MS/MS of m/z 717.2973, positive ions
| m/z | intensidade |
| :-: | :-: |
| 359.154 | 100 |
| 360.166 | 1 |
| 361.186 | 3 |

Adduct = [2M+H]+
Formula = C18H22N4O2S
Instrument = Bruker timsTOF Pro 2
Collision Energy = 20 eV
Ccs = 253.1
